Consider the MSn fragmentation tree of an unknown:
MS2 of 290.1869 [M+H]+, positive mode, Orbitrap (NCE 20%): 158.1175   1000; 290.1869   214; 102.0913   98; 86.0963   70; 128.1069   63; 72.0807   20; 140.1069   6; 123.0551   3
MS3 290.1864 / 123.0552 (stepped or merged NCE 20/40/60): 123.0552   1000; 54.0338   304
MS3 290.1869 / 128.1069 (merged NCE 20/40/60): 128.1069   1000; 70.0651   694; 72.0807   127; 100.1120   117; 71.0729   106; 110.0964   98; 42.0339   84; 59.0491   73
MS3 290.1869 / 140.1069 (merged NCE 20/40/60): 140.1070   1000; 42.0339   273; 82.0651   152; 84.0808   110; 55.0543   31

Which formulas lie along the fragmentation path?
C16H24N3O2+, minus C9H10N2O gives C7H14NO+
C16H24N3O2+, minus C8H10N2O gives C8H14NO+
1. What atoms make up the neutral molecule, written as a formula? C16H23N3O2
2. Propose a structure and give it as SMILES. CC1COCC(CO)(CNCc2ccc(C#N)cc2)N1C
